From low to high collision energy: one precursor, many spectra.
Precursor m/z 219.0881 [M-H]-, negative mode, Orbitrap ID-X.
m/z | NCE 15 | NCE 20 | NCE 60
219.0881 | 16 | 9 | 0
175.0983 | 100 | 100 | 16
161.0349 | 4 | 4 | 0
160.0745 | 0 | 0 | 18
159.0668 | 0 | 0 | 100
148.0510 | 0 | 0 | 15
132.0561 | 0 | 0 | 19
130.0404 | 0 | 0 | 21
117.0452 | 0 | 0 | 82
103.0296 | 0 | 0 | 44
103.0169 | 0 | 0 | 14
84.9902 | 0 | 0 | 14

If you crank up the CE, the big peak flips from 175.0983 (C9H11N4-) to 159.0668 (C8H7N4-).
1. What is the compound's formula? C10H12N4O2
2. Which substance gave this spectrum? 4-(dimethylamino)-7-methyl-7H-pyrrolo[2,3-d]pyrimidine-6-carboxylic acid
3. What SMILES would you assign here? CN(C)c1ncnc2c1cc(C(=O)O)n2C
